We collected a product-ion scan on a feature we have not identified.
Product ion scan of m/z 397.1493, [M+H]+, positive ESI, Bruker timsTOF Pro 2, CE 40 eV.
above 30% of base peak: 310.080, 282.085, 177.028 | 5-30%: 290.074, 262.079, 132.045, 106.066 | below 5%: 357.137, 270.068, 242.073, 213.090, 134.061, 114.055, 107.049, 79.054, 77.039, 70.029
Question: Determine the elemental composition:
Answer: C18H19F3N4O3
Question: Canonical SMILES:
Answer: Cc1ccc(NC(=O)c2c(C(F)(F)F)n[nH]c2C)cc1C(=O)N1CCOCC1
